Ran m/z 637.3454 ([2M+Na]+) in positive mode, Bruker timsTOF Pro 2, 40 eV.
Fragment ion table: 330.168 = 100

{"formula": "C17H25NO4", "fragments": "330.168 C17H25NNaO4+"}
